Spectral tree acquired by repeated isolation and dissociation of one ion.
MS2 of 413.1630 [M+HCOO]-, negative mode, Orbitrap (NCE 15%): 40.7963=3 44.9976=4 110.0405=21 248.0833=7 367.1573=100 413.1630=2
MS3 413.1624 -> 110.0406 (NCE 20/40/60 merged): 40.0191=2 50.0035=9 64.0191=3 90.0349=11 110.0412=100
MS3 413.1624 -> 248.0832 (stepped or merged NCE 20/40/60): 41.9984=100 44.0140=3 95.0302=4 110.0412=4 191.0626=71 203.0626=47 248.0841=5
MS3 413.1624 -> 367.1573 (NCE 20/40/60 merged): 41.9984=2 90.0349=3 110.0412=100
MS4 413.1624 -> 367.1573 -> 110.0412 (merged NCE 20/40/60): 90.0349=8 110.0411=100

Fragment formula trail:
C21H22FN4O4- -(C15H17N3O4)-> C6H5FN-
C21H22FN4O4- -(CH2O2)-> C20H20FN4O2- -(C14H15N3O2)-> C6H5FN-
- Molecular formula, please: C20H21FN4O2
- Which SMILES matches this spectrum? O=C(Nc1ccc(F)cc1)NC1CCN(C(=O)N2CCc3ccccc32)C1
